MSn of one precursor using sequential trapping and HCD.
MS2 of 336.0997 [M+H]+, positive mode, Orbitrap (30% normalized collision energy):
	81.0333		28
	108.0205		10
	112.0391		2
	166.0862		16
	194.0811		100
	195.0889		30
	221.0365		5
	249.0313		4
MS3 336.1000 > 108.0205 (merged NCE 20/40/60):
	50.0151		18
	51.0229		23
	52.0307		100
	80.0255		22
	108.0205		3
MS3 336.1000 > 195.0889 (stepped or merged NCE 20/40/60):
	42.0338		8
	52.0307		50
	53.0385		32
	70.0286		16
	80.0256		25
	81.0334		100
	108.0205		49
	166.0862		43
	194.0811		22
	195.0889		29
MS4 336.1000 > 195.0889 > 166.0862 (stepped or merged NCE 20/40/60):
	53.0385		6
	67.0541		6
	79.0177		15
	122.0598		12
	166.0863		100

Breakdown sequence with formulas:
C17H19ClNO4+ -(C7H6ClO)-> C10H13NO3+ -(CHO)-> C9H12NO2+
Q: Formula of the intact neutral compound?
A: C17H18ClNO4
Q: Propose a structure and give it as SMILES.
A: Cc1cc(OCc2ccc(C(=O)N3CCOCC3)o2)ccc1Cl
